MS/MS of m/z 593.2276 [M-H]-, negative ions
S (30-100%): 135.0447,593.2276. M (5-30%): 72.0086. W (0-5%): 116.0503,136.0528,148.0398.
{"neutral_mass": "594.2366", "formula": "C35H34N2O7", "fragments": "136.0528 C8H8O2-, 135.0447 C8H7O2-, 116.0503 C8H6N-, 72.0086 C2H2NO2-", "class": "Organic acids and derivatives > Carboxylic acids and derivatives > Amino acids, peptides, and analogues", "smiles": "Cc1cc(CNC(CO)C(=O)O)c(OCc2cccc(C#N)c2)cc1OCc1cccc(-c2ccc3c(c2)OCCO3)c1C", "instrument": "Orbitrap ID-X", "collision_energy": "merged NCE 20/30/60"}
